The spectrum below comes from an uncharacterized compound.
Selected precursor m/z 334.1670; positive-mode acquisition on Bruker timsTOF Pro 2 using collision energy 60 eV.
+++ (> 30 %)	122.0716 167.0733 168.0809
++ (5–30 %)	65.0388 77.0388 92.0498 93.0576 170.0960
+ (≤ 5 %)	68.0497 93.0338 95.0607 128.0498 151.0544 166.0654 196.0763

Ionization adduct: [M+H]+. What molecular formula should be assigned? C19H19N5O. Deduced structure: O=C(NC1CCCn2ncnc21)N(c1ccccc1)c1ccccc1. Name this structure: 1,1-diphenyl-3-{5H,6H,7H,8H-[1,2,4]triazolo[1,5-a]pyridin-8-yl}urea.
